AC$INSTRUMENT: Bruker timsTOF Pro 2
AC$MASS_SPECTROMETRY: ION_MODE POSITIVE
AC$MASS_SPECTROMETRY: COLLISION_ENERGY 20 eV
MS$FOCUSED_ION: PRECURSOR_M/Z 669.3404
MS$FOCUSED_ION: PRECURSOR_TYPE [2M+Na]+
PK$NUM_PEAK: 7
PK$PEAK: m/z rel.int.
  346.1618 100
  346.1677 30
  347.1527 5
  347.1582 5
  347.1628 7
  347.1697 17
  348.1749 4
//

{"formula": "C18H21N5O"}
